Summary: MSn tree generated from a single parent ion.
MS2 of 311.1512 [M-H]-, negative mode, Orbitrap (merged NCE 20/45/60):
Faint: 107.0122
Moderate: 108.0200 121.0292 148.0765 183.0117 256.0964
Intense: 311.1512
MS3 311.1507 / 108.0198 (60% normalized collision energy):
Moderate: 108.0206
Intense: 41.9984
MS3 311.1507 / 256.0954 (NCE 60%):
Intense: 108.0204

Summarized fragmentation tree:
C17H19N4O2-, minus C13H17NO gives C4H2N3O-
C17H19N4O2-, minus C4H7 gives C13H12N4O2-
{"formula": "C17H20N4O2", "smiles": "CN(C)C(=O)c1ccc(C(=O)Nc2cnn(CC3CC3)c2)cc1", "name": "N4-[1-(cyclopropylmethyl)-1H-pyrazol-4-yl]-N1,N1-dimethylbenzene-1,4-dicarboxamide"}
